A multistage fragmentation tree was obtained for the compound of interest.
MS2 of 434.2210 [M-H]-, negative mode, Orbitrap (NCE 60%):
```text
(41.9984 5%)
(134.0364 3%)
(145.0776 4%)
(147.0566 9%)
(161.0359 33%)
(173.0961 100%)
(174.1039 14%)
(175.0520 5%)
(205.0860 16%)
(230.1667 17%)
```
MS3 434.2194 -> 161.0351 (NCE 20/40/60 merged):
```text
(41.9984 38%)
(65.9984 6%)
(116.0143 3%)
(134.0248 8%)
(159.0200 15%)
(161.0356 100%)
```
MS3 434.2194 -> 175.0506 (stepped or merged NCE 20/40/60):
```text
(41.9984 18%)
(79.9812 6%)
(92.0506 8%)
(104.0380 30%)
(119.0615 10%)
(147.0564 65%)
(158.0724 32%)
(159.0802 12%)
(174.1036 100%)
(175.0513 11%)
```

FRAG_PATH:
C24H28N5O3- -(C16H23N3O)-> C8H5N2O2-
C24H28N5O3- -(C15H21N3O)-> C9H7N2O2-
Which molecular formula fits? C24H29N5O3
Identify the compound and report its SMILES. CN1C(=O)COc2cc(NC(=O)c3cc(C(C)C)nc4c3c(C)nn4C(C)(C)C)ccc21
